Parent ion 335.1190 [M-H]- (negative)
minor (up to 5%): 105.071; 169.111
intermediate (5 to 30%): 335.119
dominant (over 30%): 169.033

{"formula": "C15H20N4O3S", "fragments": "169.033 C8H9O2S-", "groups": "amide, sulfonamide, benzene ring, pyrazole", "smiles": "Cc1ccc(C)c(S(=O)(=O)Nc2c(C(C)C)n[nH]c2C(N)=O)c1", "name": "4-(2,5-dimethylbenzenesulfonamido)-3-(propan-2-yl)-1H-pyrazole-5-carboxamide", "instrument": "Bruker timsTOF Pro 2", "collision_energy": "20 eV", "ccs": "174.2"}
